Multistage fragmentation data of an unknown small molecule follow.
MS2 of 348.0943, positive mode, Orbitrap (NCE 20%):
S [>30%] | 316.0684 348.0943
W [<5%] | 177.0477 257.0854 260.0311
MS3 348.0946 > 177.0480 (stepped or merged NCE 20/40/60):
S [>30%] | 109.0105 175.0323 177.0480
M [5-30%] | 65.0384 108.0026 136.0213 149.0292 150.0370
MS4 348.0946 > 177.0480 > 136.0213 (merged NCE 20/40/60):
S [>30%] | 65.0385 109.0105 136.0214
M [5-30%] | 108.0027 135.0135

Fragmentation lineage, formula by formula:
C15H18N5OS2+ -(C6H9N3OS)-> C9H9N2S+ -(C2H3N)-> C7H6NS+
What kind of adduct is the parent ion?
[M+H]+
What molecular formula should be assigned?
C15H17N5OS2
Identify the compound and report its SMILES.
COCc1nsc(N2CCN(c3nc4ccccc4s3)CC2)n1
